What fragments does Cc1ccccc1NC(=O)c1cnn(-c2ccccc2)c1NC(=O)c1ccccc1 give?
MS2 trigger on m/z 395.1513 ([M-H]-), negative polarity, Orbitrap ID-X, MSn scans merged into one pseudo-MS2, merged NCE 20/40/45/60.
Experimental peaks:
41.9984; 0.055 CNO-
64.0066; 0.042
65.0144; 0.089
93.0346; 0.051
106.0662; 0.215 C7H8N-
116.0507; 0.070 C8H6N-
121.0292; 0.144
132.0455; 0.452 C8H6NO-
141.0458; 0.069 C9H5N2-
157.0645; 0.096 C9H7N3-
169.0407; 0.040 C10H5N2O-
184.0515; 0.055 C10H6N3O-
192.0817; 1.000
210.0921; 0.628
262.0984; 0.831 C16H12N3O-
395.1515; 0.300 C24H19N4O2-
